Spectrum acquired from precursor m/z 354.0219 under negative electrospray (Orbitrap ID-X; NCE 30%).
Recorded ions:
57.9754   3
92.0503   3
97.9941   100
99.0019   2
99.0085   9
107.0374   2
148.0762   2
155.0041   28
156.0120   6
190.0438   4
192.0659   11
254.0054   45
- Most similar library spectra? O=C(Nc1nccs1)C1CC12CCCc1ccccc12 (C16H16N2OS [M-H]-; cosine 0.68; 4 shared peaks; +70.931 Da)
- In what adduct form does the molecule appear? [M-H]-
- Which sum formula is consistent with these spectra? C13H13N3O5S2
- Precursor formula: C13H12N3O5S2-
- State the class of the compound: Benzenesulfonamides
- SMILES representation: O=C(O)CCC(=O)Nc1ccc(S(=O)(=O)Nc2nccs2)cc1
- Compound: succinylsulfathiazole
